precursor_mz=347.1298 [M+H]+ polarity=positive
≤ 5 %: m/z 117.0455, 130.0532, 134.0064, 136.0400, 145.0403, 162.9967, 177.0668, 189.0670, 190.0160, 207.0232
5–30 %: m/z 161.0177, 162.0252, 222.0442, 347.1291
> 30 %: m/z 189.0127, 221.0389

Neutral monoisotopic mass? 346.1212. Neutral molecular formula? C15H18N6O2S. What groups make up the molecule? ester, methoxy, thioether, pyridine, imidazole. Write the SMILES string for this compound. COC(=O)c1cccn2cc(CSc3nnnn3CC(C)C)nc12. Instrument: Bruker timsTOF Pro 2. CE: stepped 20/40/60 eV.
